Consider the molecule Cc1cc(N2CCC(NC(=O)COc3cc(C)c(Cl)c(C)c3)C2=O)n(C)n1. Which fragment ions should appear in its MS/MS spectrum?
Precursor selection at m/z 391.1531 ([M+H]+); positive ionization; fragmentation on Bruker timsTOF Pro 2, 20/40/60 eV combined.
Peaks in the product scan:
<masses>124.088 138.067 150.103 178.099 193.109 207.125 236.128 391.155</masses>
<heights>0.323 0.050 0.066 0.047 0.360 0.029 0.026 1.000</heights>
<annotation>"C6H10N3+" "C6H8N3O+" "" "" "" "" "" "C19H24ClN4O3+"</annotation>
